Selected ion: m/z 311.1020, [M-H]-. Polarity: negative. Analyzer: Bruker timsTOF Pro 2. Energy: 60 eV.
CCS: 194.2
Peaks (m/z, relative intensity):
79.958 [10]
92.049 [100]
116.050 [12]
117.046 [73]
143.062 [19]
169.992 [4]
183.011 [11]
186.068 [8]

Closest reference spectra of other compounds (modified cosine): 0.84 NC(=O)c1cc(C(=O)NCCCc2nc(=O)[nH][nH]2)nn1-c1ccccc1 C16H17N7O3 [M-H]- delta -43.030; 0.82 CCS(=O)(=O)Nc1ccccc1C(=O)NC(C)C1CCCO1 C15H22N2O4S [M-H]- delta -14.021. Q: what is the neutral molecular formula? C13H12N8O2. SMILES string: NC(=O)c1cc(C(=O)NCc2nnn[nH]2)nn1-c1ccccc1.
